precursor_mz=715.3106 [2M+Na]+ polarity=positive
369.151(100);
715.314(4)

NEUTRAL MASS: 346.1605
FORMULA: C18H20F2N4O
PRECURSOR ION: C36H40F4N8NaO2+
INSTRUMENT: Bruker timsTOF Pro 2
COLLISION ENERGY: 20/40/60 eV combined
CCS: 251.1
